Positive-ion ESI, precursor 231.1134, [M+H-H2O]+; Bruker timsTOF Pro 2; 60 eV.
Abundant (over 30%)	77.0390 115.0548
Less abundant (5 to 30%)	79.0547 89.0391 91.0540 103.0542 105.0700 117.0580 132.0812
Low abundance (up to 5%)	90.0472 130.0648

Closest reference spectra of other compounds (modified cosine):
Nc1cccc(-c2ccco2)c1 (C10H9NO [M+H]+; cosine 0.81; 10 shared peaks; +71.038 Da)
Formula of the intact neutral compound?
C13H16N2O3
2D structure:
CNC(=O)CC(=O)NC1c2ccccc2CC1O
